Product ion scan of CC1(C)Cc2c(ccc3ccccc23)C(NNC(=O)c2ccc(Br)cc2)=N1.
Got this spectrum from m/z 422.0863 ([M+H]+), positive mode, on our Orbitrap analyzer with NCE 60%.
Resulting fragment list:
182.943: 1000, 179.085: 268, 191.073: 181, 206.097: 162
